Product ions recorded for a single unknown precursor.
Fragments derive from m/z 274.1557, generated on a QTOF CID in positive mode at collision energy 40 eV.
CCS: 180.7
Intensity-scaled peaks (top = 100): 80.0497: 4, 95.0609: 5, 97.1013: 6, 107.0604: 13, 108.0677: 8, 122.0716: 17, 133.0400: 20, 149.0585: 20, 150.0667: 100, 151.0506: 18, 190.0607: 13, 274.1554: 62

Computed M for [M+H]+: 274.1557 - 1.0073 = 273.1484
formula_candidates=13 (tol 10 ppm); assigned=C15H19N3O2; error=+2.6 ppm; rdbe=8
What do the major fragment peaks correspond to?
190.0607 C9H8N3O2+, loss of C6H12
150.0667 C7H8N3O+, loss of C8H12O
133.0400 C7H5N2O+, loss of C8H15NO
122.0716 C6H8N3+, loss of C9H12O2
107.0604 C6H7N2+, loss of C9H13NO2
Product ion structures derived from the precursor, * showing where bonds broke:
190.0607 *CC(=O)Nc1ccc2[nH]c(=O)[nH]c2c1
150.0667 *Nc1ccc2[nH]c(=O)[nH]c2c1
133.0400 *c1ccc2[nH]c(=O)[nH]c2c1
Our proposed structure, [nH]1c(=O)[nH]c2cc(NC(=O)CC3CCCCC3)ccc12, matches the formula C15H19N3O2.
